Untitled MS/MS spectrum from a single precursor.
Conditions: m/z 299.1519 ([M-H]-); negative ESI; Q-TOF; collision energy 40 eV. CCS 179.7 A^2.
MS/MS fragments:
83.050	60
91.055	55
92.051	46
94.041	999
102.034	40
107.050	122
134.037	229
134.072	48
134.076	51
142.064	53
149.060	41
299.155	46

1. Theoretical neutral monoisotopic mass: 300.1586
2. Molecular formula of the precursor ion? C16H19N4O2-
3. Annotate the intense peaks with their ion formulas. 107.050 C7H7O-; 94.041 C4H4N3-; 91.055 C7H7-
4. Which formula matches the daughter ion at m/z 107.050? C7H7O-
5. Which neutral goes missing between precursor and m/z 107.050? C9H12N4O
6. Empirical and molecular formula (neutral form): C16H20N4O2
7. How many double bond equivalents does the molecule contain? 9
8. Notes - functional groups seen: ester, methoxy, tertiary amine, benzene ring, piperidine
9. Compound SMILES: c1cc(CN2CCCCC2c2nnc[nH]2)ccc1C(=O)OC
